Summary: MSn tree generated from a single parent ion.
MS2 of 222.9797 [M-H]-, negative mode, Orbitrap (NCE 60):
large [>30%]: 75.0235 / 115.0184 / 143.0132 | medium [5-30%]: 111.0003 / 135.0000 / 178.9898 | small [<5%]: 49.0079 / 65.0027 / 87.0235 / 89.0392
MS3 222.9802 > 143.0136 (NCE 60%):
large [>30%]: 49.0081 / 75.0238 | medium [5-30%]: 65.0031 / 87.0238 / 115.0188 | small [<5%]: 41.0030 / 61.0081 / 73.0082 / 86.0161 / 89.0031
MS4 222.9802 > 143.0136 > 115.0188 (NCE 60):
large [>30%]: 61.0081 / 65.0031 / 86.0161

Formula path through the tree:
C10H4ClO4- -(CHClO2)-> C9H3O2- -(CO)-> C8H3O-
Which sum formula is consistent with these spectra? C10H5ClO4. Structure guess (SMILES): O=C(O)c1cc(=O)c2cc(Cl)ccc2o1.
